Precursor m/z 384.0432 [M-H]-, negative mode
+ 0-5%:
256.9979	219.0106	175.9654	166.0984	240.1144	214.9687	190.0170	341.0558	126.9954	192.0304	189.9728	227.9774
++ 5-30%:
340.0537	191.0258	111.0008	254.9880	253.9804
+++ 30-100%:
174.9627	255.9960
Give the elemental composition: C15H16ClN3O5S. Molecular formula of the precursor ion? C15H15ClN3O5S-. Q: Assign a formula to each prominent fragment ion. 340.0537 C14H15ClN3O3S-, 255.9960 C9H7ClN3O2S-, 253.9804 C9H5ClN3O2S-, 174.9627 C6H4ClO2S-, 166.0984 C8H12N3O-, 111.0008 C6H4Cl-. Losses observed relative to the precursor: CO2 (carbon dioxide) to 340.0537. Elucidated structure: Clc1cc(C(=O)O)ccc1S(=O)(=O)Nc1ccn(C2CCOCC2)n1. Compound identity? 3-chloro-4-{[1-(oxan-4-yl)-1H-pyrazol-3-yl]sulfamoyl}benzoic acid. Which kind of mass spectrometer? Bruker timsTOF Pro 2. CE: 40 eV. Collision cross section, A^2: 177.7.
